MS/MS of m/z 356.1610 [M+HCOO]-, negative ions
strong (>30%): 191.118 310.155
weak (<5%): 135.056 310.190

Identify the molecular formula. C18H21N3O2. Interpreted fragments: 310.155 C18H20N3O2-; 191.118 C11H15N2O-. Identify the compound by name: 2-benzoyl-2-tert-butyl-N-phenylhydrazinecarboxamide. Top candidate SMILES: CC(C)(C)N(NC(=O)Nc1ccccc1)C(=O)c1ccccc1. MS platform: Orbitrap ID-X. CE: 20% (normalized).
